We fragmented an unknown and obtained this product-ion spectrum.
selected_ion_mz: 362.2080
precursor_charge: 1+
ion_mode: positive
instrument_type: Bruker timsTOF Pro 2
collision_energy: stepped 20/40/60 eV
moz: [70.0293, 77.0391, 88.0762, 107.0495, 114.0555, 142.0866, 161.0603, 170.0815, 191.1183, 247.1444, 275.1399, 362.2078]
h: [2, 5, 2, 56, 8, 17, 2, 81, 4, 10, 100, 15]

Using [M+H]+, the arithmetic 362.2080 - 1.0073 gives 361.2007 Da for M.
How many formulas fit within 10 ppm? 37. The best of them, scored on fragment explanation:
C12H27N9O2S -0.3 ppm, 99%
C19H27N3O4 +1.6 ppm, 100%
C17H32NO5P -3.0 ppm, 99%
C13H28N7O3P +4.4 ppm, 99%
C15H23N9O2 +9.0 ppm, 100%
Fragment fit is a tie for C19H27N3O4 and C15H23N9O2. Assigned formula C19H27N3O4 (+1.6 ppm, RDBE 8).
Formulas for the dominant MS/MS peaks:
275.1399 C15H19N2O3+, loss of morpholine (C4H9NO)
247.1444 C14H19N2O2+, loss of C5H9NO2
170.0815 C8H12NO3+, loss of C11H16N2O
142.0866 C7H12NO2+, loss of C12H16N2O2
114.0555 C5H8NO2+, loss of C14H20N2O2
107.0495 C7H7O+, loss of C12H21N3O3
77.0391 C6H5+, loss of C13H23N3O4; phenyl
Fragment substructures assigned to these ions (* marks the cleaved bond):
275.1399 *C(=O)CCC(=O)N1CCN(Cc2cccc(O)c2)CC1
247.1444 *CCC(=O)N1CCN(Cc2cccc(O)c2)CC1
170.0815 *C(=O)CCC(=O)N1CCOCC1
142.0866 *CCC(=O)N1CCOCC1
It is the C19H27N3O4 compound drawn as O=C(CCC(=O)N1CCN(Cc2cccc(O)c2)CC1)N1CCOCC1.
